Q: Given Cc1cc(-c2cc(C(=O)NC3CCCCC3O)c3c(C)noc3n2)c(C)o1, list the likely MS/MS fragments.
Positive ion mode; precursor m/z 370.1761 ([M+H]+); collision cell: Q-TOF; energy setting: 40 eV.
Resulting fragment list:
mz | I | Ion
--- | --- | ---
176.046 | 0.15 | C8H6N3O2+
213.067 | 0.10 | C12H9N2O2+
215.071 | 0.12 | 
229.086 | 0.13 | 
230.093 | 0.18 | C12H12N3O2+
241.061 | 0.08 | C13H9N2O3+
244.109 | 0.10 | C13H14N3O2+
272.104 | 1.00 | C14H14N3O3+
CCS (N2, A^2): 194.1
